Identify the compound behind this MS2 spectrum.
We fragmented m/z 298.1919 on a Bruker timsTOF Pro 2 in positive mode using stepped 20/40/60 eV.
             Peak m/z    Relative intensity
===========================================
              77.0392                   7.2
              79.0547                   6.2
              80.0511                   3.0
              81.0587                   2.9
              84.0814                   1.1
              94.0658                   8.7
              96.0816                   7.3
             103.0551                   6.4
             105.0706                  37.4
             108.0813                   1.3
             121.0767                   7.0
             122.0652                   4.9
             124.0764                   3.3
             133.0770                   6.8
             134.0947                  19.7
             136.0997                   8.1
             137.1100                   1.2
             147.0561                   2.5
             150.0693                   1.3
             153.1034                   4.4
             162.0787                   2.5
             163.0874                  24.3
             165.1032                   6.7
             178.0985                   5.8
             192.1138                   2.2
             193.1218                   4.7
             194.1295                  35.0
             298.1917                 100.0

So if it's [M+H]+, the molecule itself is 298.1919 - 1.0073 = 297.1846 Da.
Searched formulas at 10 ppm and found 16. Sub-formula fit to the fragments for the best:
C18H23N3O +1.7 ppm, 85%
C15H24FN3O2 -2.1 ppm, 86%
C15H27N3OS -9.6 ppm, 85%
Coverage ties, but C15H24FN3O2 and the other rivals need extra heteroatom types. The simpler C18H23N3O is right (+1.7 ppm; RDBE 9).
Fragment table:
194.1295 C10H16N3O+, loss of C8H8
163.0874 C9H11N2O+, loss of C9H13N
136.0997 C8H12N2+, loss of C10H12NO
105.0706 C8H9+, loss of C10H15N3O
77.0392 C6H5+, loss of C12H19N3O; phenyl
Cleavage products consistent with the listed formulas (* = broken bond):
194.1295 *N(C)C(=O)c1cnc(C)nc1C(C)C
163.0874 *C(=O)c1cnc(C)nc1C(C)C
136.0997 *c1cnc(C)nc1C(C)C
105.0706 *C(C)c1ccccc1
Formula C18H23N3O - structure Cc1ncc(C(=O)N(C)C(C)c2ccccc2)c(C(C)C)n1.
